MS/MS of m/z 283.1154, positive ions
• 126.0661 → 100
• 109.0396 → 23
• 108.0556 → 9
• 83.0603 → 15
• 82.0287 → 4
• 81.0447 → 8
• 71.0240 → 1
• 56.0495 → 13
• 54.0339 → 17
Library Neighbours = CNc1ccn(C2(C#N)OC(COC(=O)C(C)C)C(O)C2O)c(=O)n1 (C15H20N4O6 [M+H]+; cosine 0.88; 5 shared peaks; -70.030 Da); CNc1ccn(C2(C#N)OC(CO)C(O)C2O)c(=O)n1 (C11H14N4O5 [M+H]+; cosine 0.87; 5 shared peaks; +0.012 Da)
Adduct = [M+H]+
Neutral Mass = 282.1077
Formula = C10H14N6O4
Smiles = Cc1cn(C2OC(CO)C(N=[N+]=[N-])C2O)c(=O)nc1N
Instrument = Orbitrap ID-X, MSn scans merged into one pseudo-MS2
Collision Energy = NCE 15/20/40/60 merged
